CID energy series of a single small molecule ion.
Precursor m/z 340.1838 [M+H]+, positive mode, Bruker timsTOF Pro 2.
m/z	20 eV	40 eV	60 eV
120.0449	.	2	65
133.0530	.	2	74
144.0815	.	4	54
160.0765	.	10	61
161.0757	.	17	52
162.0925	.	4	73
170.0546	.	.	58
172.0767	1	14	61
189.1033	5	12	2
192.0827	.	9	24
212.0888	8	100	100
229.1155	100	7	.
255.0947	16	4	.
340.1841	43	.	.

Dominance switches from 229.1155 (C11H15F2N2O+) to 212.0888 (C11H12F2NO+) across the collision energy range.
FRAGMENTS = 255.0947 C12H13F2N2O2+, 229.1155 C11H15F2N2O+, 212.0888 C11H12F2NO+, 120.0449 C7H6NO+
FORMULA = C17H23F2N3O2
SMILES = CC1(NC(=O)NC2CCN(c3ccccc3OC(F)F)C2)CCC1
